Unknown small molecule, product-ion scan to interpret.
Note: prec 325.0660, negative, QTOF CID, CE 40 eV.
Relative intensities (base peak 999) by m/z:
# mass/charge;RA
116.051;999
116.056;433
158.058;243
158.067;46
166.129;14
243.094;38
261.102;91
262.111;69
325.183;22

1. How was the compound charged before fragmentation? [M-H]-
2. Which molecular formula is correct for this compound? C17H14N2O3S
3. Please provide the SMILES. O=C(NC1CS(=O)(=O)c2ccccc21)c1cc2ccccc2[nH]1
